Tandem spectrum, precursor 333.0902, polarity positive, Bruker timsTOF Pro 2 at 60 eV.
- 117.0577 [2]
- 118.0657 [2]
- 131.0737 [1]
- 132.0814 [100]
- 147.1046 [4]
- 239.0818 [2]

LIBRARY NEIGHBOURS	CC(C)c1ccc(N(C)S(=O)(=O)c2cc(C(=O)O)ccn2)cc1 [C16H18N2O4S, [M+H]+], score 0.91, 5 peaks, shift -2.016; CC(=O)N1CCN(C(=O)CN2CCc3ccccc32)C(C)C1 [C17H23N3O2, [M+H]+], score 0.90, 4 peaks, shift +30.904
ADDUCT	[M+H]+
NEUTRAL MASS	332.0831
CANDIDATE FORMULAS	C16H16N2O4S (-0.5 ppm), C7H15F3N8S2 (+4.8 ppm), C9H16ClF3N6S (+9.5 ppm); 87 CHNOPSFCl formulas within 10 ppm
FORMULA	C16H16N2O4S
SMILES	CCc1ccc2c(c1)CCN2S(=O)(=O)c1cc(C(=O)O)ccn1
NAME	2-[(5-ethyl-2,3-dihydro-1H-indol-1-yl)sulfonyl]pyridine-4-carboxylic acid
